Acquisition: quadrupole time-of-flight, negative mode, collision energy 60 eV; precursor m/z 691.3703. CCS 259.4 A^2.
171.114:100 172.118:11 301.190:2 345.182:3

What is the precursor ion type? [2M-H]-. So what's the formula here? C19H26N2O4. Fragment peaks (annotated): 345.182 C19H25N2O4-, 171.114 C8H15N2O2-. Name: 2-{[1-(5,6-dimethyl-2,3-dihydro-1-benzofuran-3-carbonyl)piperidin-4-yl](methyl)amino}acetic acid. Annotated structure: C1CN(C(=O)C2COc3cc(C)c(C)cc32)CCC1N(C)CC(=O)O.
